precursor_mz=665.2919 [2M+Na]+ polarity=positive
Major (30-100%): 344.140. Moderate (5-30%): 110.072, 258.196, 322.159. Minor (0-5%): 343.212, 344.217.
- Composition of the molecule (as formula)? C16H23N3O2S
- What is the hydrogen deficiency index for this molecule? 7
- Best-matching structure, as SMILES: CCn1ncnc1CS(=O)(=O)c1c(C)c(C)c(C)c(C)c1C
- MS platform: Bruker timsTOF Pro 2
- Collision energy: 40 eV
- Collision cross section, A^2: 263.0
